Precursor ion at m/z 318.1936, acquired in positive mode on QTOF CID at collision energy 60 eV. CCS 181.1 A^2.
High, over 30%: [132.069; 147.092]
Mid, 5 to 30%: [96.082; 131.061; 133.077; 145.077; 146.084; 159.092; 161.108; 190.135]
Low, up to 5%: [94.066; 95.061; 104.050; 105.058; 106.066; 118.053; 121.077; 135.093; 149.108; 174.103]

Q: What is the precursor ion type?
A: [M+H]+
Q: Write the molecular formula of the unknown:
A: C16H23N5O2
Q: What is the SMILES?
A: Cc1ccnc(C2CCN(CC(=O)N3CCNC(=O)C3)CC2)n1
